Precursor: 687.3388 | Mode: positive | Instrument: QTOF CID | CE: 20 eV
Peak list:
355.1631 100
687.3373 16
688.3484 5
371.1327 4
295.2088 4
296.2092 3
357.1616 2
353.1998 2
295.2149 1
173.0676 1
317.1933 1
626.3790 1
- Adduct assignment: [2M+Na]+
- Anyone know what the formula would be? C18H24N2O4
- Give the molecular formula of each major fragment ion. 355.1631 C18H24N2NaO4+
